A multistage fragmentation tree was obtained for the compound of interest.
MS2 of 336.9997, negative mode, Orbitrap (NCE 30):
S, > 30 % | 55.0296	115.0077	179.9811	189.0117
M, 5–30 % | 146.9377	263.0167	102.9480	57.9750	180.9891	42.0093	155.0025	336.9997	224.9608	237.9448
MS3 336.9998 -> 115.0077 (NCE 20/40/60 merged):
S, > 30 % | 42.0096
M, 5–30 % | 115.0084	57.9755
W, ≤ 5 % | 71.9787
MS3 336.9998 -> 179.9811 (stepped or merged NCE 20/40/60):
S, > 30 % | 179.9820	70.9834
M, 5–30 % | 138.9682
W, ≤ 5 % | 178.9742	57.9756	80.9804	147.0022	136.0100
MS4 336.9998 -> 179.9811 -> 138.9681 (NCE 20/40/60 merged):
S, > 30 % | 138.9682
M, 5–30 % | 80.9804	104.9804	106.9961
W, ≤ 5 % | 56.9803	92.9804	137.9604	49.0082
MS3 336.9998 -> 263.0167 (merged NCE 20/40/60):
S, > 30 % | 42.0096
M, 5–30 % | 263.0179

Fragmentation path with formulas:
C11H9N6OS3- -(C9H6N2OS2)-> C2H3N4S-
C11H9N6OS3- -(C4H5N4OS)-> C7H4N2S2- -(CHN2)-> C6H3S2-
What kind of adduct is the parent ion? [M-H]-
Give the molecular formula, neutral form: C11H10N6OS3
Best-matching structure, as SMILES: Cn1nnnc1SCC(=O)Nc1nc(-c2cccs2)cs1
Chemical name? 2-[(1-methyl-1H-tetraazol-5-yl)sulfanyl]-N-[4-(2-thienyl)-1,3-thiazol-2-yl]acetamide
